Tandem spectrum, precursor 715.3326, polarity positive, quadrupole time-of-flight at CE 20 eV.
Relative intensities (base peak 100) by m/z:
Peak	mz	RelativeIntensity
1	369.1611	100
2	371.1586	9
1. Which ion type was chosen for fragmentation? [2M+Na]+
2. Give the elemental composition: C19H26N2O2S
